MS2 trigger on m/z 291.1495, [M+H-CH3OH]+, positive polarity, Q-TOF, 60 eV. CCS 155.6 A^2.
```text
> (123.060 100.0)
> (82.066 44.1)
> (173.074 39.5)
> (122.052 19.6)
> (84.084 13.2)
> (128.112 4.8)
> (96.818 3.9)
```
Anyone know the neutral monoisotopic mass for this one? 322.1693. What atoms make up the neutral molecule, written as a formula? C17H23FN2O3. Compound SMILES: COCc1cc(CNC(=O)C2(C)CCN(C(C)=O)C2)ccc1F. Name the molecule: 1-acetyl-N-{[4-fluoro-3-(methoxymethyl)phenyl]methyl}-3-methylpyrrolidine-3-carboxamide.
